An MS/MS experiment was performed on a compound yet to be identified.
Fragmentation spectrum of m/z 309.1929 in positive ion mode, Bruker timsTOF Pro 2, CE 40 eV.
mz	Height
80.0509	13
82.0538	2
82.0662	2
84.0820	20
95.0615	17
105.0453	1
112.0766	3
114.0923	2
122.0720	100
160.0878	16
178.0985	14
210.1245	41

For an [M+H]+ ion, the uncharged species has mass 309.1929 - 1.0073 = 308.1856 Da.
For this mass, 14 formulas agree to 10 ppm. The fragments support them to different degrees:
C12H25FN4O4 -1.2 ppm, 100%
C15H24N4O3 +2.5 ppm, 100%
C13H29N2O4P -2.8 ppm, 94%
Tie-break: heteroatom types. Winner C15H24N4O3 (+2.5 ppm, RDBE 6); runner-up C12H25FN4O4 needs more element kinds.
Identify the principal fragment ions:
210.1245 C10H16N3O2+, loss of C5H9NO
178.0985 C9H12N3O+, loss of C6H13NO2
160.0878 C9H10N3+, loss of C6H15NO3
122.0720 C6H8N3+, loss of C9H17NO3
112.0766 C6H10NO+, loss of C9H15N3O2
95.0615 C5H7N2+, loss of C10H18N2O3
84.0820 C5H10N+, loss of C10H15N3O3
80.0509 C5H6N+, loss of C10H19N3O3
Possible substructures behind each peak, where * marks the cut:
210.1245 *C1CC(OC)CN1Cc1noc(CC)n1
178.0985 *C1CC(*)N(Cc2noc(CC)n2)C1
Identification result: 5-ethyl-3-{[(2S,4S)-4-methoxy-2-(pyrrolidine-1-carbonyl)pyrrolidin-1-yl]methyl}-1,2,4-oxadiazole (C15H24N4O3) with SMILES CCc1nc(CN2CC(OC)CC2C(=O)N2CCCC2)no1.
